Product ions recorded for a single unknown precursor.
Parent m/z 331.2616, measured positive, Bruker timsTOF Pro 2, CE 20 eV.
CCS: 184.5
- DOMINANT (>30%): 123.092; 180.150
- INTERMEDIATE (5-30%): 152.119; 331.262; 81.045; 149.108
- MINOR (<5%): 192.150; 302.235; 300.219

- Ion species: [M+H]+
- What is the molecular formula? C18H30N6
- Structure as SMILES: n1ccc(C2C(CNCc3cnn(C(C)C)c3)CCCN2C)n1C
